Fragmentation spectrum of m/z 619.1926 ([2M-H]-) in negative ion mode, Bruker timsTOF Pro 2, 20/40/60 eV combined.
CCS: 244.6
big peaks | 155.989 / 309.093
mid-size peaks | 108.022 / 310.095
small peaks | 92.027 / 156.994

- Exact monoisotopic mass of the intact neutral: 310.0987
- Elemental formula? C14H18N2O4S
- Precursor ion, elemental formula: C28H35N4O8S2-
